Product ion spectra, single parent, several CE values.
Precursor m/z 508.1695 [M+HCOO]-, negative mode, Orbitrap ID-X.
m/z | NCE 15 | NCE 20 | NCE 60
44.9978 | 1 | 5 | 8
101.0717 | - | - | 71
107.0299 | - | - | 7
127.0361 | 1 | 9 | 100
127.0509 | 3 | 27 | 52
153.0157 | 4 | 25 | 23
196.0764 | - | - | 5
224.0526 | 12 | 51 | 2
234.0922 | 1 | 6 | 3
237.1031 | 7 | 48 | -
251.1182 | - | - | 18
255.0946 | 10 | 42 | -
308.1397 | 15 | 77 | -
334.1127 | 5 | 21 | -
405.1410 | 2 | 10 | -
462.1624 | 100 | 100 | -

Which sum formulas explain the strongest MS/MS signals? 462.1624 C26H22F2N3O3-; 308.1397 C18H18N3O2-; 255.0946 C12H13F2N2O2-; 251.1182 C16H15N2O-; 237.1031 C15H13N2O-; 224.0526 C11H8F2NO2-; 153.0157 C8H3F2O-; 127.0509 C5H7N2O2-. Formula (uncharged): C26H23F2N3O3. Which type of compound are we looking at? Organic acids and derivatives > Carboxylic acids and derivatives > Amino acids, peptides, and analogues. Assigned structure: CC(NC(=O)Cc1cc(F)cc(F)c1)C(=O)NC1C(=O)N(C)c2ccccc2-c2ccccc21.
